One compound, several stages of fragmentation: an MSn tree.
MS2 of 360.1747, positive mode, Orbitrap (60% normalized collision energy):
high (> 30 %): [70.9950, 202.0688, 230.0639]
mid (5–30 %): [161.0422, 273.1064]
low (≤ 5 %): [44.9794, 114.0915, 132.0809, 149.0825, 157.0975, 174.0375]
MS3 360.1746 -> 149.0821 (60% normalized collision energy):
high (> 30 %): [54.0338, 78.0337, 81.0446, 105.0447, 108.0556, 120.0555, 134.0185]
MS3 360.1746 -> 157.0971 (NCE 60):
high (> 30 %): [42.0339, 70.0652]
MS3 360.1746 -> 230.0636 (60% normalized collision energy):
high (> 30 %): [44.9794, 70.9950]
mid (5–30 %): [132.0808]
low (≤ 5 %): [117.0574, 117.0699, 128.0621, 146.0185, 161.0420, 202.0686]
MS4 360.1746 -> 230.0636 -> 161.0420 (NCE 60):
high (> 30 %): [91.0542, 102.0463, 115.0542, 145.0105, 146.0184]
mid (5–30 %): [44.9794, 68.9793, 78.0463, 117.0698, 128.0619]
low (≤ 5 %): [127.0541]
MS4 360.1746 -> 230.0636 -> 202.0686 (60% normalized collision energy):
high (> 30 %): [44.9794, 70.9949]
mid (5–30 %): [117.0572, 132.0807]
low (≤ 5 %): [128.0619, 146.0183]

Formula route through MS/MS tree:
C19H26N3O2S+ -(C12H13NS)-> C7H13N2O2+
C19H26N3O2S+ -(C6H14N2O)-> C13H12NOS+ -(CO)-> C12H12NS+
{"adduct": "[M+H]+", "formula": "C19H25N3O2S", "smiles": "CCc1ccc(-c2nc(C)c(C(=O)NCCN3CCOCC3)s2)cc1"}
